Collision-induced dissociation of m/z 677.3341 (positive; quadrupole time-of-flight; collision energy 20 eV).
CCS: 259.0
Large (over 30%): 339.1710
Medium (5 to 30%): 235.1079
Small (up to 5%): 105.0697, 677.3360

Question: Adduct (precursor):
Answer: [2M+H]+
Question: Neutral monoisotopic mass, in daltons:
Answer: 338.1630
Question: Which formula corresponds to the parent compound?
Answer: C20H22N2O3
Question: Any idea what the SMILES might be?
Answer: Cc1cc(OC(C)c2ccccc2)ccc1NC(=O)C1CCC(=O)N1
Question: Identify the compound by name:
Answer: N-[2-methyl-4-(1-phenylethoxy)phenyl]-5-oxopyrrolidine-2-carboxamide
